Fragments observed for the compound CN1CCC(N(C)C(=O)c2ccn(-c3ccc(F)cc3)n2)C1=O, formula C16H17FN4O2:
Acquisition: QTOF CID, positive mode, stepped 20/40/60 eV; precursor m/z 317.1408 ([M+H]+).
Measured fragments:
95.0299 26
107.0300 45
134.0410 215
141.0462 40
160.0442 83
161.0513 50
189.0470 999
317.1417 256
